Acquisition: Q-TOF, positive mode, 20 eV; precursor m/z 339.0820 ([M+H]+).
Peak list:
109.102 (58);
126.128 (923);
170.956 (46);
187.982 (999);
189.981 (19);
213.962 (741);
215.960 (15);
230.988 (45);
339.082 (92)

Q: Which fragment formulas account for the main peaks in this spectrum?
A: 213.962 C6H5BrN3O+, 187.982 C5H7BrN3+, 126.128 C8H16N+
Q: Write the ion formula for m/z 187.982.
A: C5H7BrN3+
Q: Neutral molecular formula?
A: C14H19BrN4O
Q: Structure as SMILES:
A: O=C(NCc1ncc(Br)cn1)NC1CC12CCCCC2
